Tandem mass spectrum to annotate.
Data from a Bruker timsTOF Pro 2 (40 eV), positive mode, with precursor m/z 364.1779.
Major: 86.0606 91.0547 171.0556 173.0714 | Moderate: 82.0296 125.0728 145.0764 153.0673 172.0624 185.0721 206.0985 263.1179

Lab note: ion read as [M+H]+, so M = 364.1779 - 1.0073 = 363.1706 Da.
Entry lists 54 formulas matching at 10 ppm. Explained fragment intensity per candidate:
C17H22FN5O3 -0.1 ppm, 97%
C18H26N3O3P -1.5 ppm, 93%
C19H26ClN3O2 -2.0 ppm, 93%
C20H21N5O2 +3.0 ppm, 100%
C17H25N5O2S -6.3 ppm, 93%
C20H21N5O2 is favoured by the fragmentation data (+3.0 ppm; RDBE 13).
Identify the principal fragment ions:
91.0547 C7H7+, loss of C13H15N5O2; benzyl/tropylium
86.0606 C4H8NO+, loss of C16H14N4O
Observed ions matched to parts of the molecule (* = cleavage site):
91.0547 *Cc1ccccc1
86.0606 *CC(=O)N(C)C
The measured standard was N-(2-benzylphenyl)-1-[(dimethylcarbamoyl)methyl]-1H-1,2,3-triazole-4-carboxamide (C20H21N5O2), SMILES CN(C)C(=O)Cn1cc(C(=O)Nc2ccccc2Cc2ccccc2)nn1.
